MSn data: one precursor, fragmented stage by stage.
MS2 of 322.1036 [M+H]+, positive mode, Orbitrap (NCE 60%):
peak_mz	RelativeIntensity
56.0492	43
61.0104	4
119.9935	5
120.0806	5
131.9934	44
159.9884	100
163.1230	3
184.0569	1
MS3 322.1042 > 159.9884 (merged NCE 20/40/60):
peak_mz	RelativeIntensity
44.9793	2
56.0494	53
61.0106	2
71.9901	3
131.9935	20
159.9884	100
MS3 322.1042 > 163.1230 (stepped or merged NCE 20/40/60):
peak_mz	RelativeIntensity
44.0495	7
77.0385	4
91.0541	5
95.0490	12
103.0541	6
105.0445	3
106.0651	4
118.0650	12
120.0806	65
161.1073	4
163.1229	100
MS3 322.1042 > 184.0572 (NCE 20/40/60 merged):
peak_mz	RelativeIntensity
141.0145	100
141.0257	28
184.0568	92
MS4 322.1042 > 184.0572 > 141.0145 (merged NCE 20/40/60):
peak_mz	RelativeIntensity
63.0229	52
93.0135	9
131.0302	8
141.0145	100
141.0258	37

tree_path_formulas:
C15H20N3OS2+ -(C10H14N2)-> C5H6NOS2+
C15H20N3OS2+ -(C5H5NOS2)-> C10H15N2+
Formula	C15H19N3OS2
Smiles	O=C(CSC1=NCCS1)N1CCN(c2ccccc2)CC1
